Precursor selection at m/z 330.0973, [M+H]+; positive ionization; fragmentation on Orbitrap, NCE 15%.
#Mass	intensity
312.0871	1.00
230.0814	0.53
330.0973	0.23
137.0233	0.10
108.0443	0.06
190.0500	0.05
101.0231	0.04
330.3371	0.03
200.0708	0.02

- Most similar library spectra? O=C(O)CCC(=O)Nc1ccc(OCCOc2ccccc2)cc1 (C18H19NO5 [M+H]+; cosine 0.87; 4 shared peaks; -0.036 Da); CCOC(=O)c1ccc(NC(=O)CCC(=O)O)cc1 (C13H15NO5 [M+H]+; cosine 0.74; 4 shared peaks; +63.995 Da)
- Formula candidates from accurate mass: C17H15NO6 (+0.3 ppm), C12H16ClN5O4 (+2.9 ppm), C10H13ClFN9O (-4.7 ppm); 35 CHNOPSFCl formulas within 5 ppm
- Best-fit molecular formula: C17H15NO6
- What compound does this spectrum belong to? 4-[4-(1,3-benzodioxol-5-yloxy)anilino]-4-oxobutanoic acid
- Connectivity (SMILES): O=C(O)CCC(=O)Nc1ccc(Oc2ccc3c(c2)OCO3)cc1
